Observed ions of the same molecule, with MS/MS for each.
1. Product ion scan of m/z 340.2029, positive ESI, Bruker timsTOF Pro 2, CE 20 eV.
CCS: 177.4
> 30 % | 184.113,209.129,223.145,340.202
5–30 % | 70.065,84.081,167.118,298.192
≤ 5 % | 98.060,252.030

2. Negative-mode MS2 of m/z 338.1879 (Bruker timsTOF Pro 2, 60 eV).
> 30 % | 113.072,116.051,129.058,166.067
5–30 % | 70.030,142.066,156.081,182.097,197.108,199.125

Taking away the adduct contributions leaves 339.1956 from 340.2029 as [M+H]+; 339.1952 from 338.1879 as [M-H]-.
Which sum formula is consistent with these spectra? C20H25N3O2
Peak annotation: from the [M+H]+ precursor, 298.192 C18H24N3O+, 223.145 C12H19N2O2+, 209.129 C11H17N2O2+, 184.113 C13H14N+, 70.065 C4H8N+
Elucidated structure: CC(=O)N1CCC(C(=O)N2CCCCC2c2cc3ccccc3[nH]2)C1
